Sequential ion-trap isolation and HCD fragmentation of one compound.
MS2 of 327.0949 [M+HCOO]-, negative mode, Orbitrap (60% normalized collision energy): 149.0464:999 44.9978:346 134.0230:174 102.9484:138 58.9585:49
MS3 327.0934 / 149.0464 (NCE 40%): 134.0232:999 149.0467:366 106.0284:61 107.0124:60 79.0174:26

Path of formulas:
C12H15N4O7-, minus C6H10O6 gives C6H5N4O-
{"formula": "C11H14N4O5", "class": "Nucleosides, nucleotides, and analogues > Purine nucleosides", "smiles": "Cn1cnc2c(ncn2C2OC(CO)C(O)C2O)c1=O", "name": "1-Methylinosine"}
